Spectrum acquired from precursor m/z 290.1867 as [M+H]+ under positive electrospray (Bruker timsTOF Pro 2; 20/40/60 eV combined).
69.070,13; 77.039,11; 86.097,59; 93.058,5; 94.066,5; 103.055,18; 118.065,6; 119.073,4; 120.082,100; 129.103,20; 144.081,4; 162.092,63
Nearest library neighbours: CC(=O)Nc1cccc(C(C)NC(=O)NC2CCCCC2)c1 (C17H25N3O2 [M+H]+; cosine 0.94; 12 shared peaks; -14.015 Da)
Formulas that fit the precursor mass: C16H23N3O2 (+1.4 ppm), C11H24ClN7 (+4.3 ppm), C11H23F4N3O (+5.9 ppm), C9H20FN9O (+6.7 ppm), C14H22F3N3 (+9.8 ppm); 9 CHNOPSFCl formulas within 10 ppm
Composition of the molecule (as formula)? C16H23N3O2
Can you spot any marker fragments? 77.039 = phenyl
Index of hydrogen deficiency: 7
Structure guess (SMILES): C1CCC1CNC(=O)NC(C)c1cccc(NC(C)=O)c1
